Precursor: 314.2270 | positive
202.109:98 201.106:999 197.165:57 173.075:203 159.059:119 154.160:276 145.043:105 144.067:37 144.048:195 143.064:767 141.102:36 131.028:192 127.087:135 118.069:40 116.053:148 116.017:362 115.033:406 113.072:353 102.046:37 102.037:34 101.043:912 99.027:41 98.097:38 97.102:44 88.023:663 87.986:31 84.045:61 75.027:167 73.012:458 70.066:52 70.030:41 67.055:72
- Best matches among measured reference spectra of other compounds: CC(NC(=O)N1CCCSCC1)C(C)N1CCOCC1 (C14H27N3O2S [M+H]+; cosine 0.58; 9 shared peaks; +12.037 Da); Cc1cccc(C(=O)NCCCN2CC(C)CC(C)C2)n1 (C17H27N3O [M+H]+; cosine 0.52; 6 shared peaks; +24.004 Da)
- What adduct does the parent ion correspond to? [M+H]+
- Based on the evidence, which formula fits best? C16H31N3OS
- Main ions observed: 201.106 C9H17N2OS+; 143.064 C6H11N2S+; 101.043 C5H9S+
- Give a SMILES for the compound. CC1CC(C)CN(CC(C)NC(=O)N2CCCSCC2)C1
- Can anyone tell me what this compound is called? N-[1-(3,5-dimethylpiperidin-1-yl)propan-2-yl]-1,4-thiazepane-4-carboxamide
- Instrument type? Bruker timsTOF Pro 2
- CE: 60 eV
- Collision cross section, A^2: 175.4
